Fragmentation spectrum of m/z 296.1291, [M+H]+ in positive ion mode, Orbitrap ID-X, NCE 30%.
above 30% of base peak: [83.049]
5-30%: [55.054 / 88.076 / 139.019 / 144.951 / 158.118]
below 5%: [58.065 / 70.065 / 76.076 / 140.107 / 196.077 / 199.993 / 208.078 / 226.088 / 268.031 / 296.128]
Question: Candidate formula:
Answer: C15H18FNO4
Question: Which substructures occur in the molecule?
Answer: amide, phenol, benzene ring, morpholine, aryl fluoride
Question: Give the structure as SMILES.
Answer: CC1CN(C(=O)c2c(O)cccc2F)CC2(CCOC2)O1
